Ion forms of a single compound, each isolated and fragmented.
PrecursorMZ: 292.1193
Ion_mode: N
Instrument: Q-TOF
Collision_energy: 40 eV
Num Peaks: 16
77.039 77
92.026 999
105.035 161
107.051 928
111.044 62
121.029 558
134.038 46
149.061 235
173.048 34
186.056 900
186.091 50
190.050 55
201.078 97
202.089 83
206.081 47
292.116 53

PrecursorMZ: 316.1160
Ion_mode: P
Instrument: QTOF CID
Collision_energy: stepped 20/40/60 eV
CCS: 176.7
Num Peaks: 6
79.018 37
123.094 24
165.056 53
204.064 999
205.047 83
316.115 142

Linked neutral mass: 293.1266 from 292.1193 as [M-H]-; 293.1268 from 316.1160 as [M+Na]+
{"formula": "C15H19NO5", "fragments": "from the [M+Na]+ precursor, 204.064 C9H11NNaO3+, 165.056 C9H9O3+, 79.018 C5H3O+", "smiles": "COc1ccc(C(=O)NC(C)(C(=O)O)C2CC2)c(OC)c1", "name": "2-cyclopropyl-2-[(2,4-dimethoxyphenyl)formamido]propanoic acid"}
